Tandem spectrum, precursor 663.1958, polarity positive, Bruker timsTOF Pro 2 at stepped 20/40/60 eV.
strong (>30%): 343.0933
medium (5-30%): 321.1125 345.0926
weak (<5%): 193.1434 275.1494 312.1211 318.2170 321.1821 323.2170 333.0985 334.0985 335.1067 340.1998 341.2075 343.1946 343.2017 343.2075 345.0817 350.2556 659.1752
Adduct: [2M+Na]+
Formula: C15H17ClN4O2
Fragments: 343.0933 C15H17ClN4NaO2+
